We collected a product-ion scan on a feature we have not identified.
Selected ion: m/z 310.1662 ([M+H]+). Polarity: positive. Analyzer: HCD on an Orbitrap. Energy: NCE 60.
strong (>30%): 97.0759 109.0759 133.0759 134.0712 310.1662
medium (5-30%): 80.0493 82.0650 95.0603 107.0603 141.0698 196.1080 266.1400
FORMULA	C17H19N5O
SMILES	Cc1ccc(-c2nc3nc(C)cc(N4CCOCC4)n3n2)cc1
NAME	4-[5-methyl-2-(4-methylphenyl)-[1,2,4]triazolo[1,5-a]pyrimidin-7-yl]morpholine
